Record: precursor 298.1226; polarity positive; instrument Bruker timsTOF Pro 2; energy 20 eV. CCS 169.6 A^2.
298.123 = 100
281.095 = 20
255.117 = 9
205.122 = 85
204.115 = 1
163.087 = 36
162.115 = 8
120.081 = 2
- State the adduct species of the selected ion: [M+H]+
- Which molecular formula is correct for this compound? C13H19N3O3S
- Composition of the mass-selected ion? C13H20N3O3S+
- Major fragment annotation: 281.095 C13H17N2O3S+; 255.117 C12H19N2O2S+; 163.087 C9H11N2O+
- Structure, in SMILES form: CCS(=O)(=O)N1CCN(c2ccc(C(N)=O)cc2)CC1
